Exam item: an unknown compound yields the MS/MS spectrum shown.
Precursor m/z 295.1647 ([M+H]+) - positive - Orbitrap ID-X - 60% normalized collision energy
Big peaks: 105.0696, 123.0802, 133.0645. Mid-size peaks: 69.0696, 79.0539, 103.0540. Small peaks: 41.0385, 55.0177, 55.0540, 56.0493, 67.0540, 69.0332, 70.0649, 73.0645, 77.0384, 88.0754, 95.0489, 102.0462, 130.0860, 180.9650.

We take [M+H]+, so the intact neutral weighs 295.1647 - 1.0073 = 294.1574 Da.
Mass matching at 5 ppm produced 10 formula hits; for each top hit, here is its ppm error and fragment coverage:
C9H23N6O3P +1.7 ppm, 35%
C15H22N2O4 -1.8 ppm, 100%
C16H23FN2S +2.8 ppm, 41%
C8H19FN8O3 +3.4 ppm, 70%
Fragment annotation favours C15H22N2O4, with a -1.8 ppm error and RDBE of 6.
Diagnostic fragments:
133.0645 C9H9O+, loss of C6H14N2O3
105.0696 C8H9+, loss of C7H14N2O4
103.0540 C8H7+, loss of C7H16N2O4
95.0489 C6H7O+, loss of C9H16N2O3
79.0539 C6H7+, loss of C9H16N2O4
69.0696 C5H9+, loss of C10H14N2O4
41.0385 C3H5+, loss of C12H18N2O4
Structural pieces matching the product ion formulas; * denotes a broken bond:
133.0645 *C(=O)c1cc(C)cc(C)c1
105.0696 *c1cc(C)cc(C)c1
103.0540 *c1cc(C)cc(C)c1
95.0489 *CCCCCC(*)=O
Which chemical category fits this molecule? Benzenoids > Benzene and substituted derivatives > Benzoic acids and derivatives
Output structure Cc1cc(C)cc(C(=O)NOCCCCCC(=O)NO)c1, formula C15H22N2O4.
